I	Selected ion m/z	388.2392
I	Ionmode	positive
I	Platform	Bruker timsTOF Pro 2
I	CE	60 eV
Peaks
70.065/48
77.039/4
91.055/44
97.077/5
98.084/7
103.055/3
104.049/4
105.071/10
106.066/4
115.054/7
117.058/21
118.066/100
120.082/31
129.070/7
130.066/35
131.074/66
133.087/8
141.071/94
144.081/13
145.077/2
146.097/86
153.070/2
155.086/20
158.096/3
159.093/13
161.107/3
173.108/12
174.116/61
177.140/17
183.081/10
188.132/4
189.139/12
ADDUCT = [M+H]+
DIAGNOSTIC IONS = 91.055 = benzyl/tropylium
FORMULA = C25H29N3O
GROUPS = amide, tertiary amine, aniline nitrogen, benzene ring, piperazine
SMILES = CN1CCN(c2ccccc2CNC(=O)CCc2ccc3ccccc3c2)CC1
NAME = N-{[2-(4-methylpiperazin-1-yl)phenyl]methyl}-3-(naphthalen-2-yl)propanamide
